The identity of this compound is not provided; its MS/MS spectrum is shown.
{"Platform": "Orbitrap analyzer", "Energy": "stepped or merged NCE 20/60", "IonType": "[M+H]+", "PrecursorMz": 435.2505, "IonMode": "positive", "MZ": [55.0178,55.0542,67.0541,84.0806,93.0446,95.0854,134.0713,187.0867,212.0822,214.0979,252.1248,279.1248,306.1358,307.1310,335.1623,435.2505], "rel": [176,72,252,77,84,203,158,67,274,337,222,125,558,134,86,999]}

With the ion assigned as [M+H]+, the free molecule has mass 435.2505 - 1.0073 = 434.2432.
Mass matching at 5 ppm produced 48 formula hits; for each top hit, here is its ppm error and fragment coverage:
C24H30N6O2 +0.5 ppm, 100%
C21H31FN6O3 -2.2 ppm, 100%
C22H35N4O3P -3.3 ppm, 100%
C23H35ClN4O2 -3.8 ppm, 90%
Candidate C24H30N6O2 preferred (+0.5 ppm, RDBE 13); candidates such as C21H31FN6O3 achieve the same coverage only with more heteroatom kinds.
Reading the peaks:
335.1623 C18H19N6O+, loss of C6H12O
307.1310 C16H15N6O+, loss of C8H16O
306.1358 C17H16N5O+, loss of C7H15NO
252.1248 C14H14N5+, loss of C10H17NO2
214.0979 C12H12N3O+, loss of C12H19N3O
212.0822 C12H10N3O+, loss of C12H21N3O
95.0854 C7H11+, loss of C17H20N6O2
67.0541 C5H7+, loss of C19H24N6O2
55.0178 C3H3O+, loss of C21H28N6O
For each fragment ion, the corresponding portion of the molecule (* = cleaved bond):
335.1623 *CN(*)c1cc(Nc2cccc(NC(=O)C=C)c2)n2ncc(CC)c2n1
306.1358 *c1cc(Nc2cccc(NC(=O)C=C)c2)n2ncc(CC)c2n1
252.1248 *Nc1cccc(Nc2cc(*)nc3c(CC)cnn23)c1
55.0178 *C(=O)C=C
Result: CDK12-IN-E9 | C24H30N6O2 | C=CC(=O)Nc1cccc(Nc2cc(N3CCCCC3CCO)nc3c(CC)cnn23)c1
